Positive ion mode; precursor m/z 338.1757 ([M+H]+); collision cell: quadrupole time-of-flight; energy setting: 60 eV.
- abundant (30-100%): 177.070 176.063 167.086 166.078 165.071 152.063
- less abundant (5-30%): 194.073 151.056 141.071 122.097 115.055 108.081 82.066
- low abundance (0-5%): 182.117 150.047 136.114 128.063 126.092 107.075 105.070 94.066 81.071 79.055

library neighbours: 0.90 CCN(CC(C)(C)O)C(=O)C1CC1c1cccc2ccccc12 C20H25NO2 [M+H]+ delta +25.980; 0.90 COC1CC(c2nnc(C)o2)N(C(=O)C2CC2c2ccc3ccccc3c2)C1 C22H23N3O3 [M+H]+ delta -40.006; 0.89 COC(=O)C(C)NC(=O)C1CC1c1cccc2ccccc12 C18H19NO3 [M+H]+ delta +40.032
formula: C21H23NO3
rdbe: 11
smiles: CC1CN(C(=O)C2CC2c2ccc3ccccc3c2)CC1CC(=O)O
